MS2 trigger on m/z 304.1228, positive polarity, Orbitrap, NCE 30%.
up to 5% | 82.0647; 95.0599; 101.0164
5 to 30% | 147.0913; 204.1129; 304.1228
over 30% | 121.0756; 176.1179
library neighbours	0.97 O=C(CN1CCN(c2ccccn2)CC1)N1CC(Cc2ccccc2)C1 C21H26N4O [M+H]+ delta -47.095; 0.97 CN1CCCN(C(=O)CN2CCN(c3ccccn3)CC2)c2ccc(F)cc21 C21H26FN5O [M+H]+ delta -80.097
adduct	[M+H]+
neutral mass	303.1154
formula	C14H17N5OS
smiles	O=C(CN1CCN(c2ccccn2)CC1)Nc1nccs1
name	1-Pyrazineacetamide, hexahydro-4-(2-pyridinyl)-N-(2-thiazolyl)-
